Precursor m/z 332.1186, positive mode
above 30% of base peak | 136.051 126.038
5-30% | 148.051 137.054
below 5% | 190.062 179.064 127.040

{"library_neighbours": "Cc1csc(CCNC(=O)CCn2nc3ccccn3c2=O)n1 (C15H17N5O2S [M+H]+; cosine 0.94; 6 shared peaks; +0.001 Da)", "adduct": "[M+H]+", "neutral_mass": "331.1103", "candidate_formulas": "C13H24Cl2FNO3 (-1.2 ppm), C15H17N5O2S (+3.1 ppm), C12H21ClF3N3S (+5.0 ppm), C17H18ClN3O2 (+7.8 ppm), C14H16F3N3O3 (-9.2 ppm); 60 CHNOPSFCl formulas within 10 ppm", "formula": "C15H17N5O2S", "fragments": "190.062 C9H8N3O2+, 179.064 C9H11N2S+, 148.051 C7H6N3O+, 136.051 C6H6N3O+, 126.038 C6H8NS+", "groups": "amide, pyridine, thiazole", "smiles": "O=C(CCn1nc2ccccn2c1=O)NCCCc1nccs1", "instrument": "Bruker timsTOF Pro 2", "collision_energy": "40 eV", "ccs": "171.0"}
